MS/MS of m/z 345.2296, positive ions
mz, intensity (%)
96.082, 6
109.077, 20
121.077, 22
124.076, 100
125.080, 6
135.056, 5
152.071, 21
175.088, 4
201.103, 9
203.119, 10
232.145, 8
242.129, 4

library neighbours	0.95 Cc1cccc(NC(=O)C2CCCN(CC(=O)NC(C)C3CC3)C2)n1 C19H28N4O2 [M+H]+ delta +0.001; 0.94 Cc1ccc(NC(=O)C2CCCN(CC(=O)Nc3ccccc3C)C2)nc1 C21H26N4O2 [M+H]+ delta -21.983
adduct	[M+H]+
candidate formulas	C14H31F3N4S (+0.5 ppm), C9H29FN10OS (-2.1 ppm), C19H28N4O2 (+3.2 ppm), C19H36OS2 (+4.5 ppm); 21 CHNOPSFCl formulas within 10 ppm
formula	C19H28N4O2
fragments	232.145 C13H18N3O+, 203.119 C12H15N2O+, 201.103 C12H13N2O+, 152.071 C8H10NO2+, 124.076 C7H10NO+, 121.077 C7H9N2+, 109.077 C6H9N2+, 96.082 C6H10N+
groups	amide, tertiary amine, pyridine, piperidine
smiles	Cc1cccc(NC(=O)C2CCCN(CC(=O)NC3CCCC3)C2)n1
instrument	Bruker timsTOF Pro 2
collision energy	40 eV
